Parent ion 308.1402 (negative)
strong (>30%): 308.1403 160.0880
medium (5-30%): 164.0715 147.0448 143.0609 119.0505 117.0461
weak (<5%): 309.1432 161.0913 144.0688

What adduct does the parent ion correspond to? [M-H]-
Formula: C18H19N3O2
Neutral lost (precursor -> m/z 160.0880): C9H8O2
Tentative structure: C(C)(NC(=O)CCc1ccccc1O)c1nc2ccccc2[nH]1
Instrument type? Bruker timsTOF Pro 2
Collision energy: 20/40/60 eV combined
Collision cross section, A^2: 173.6
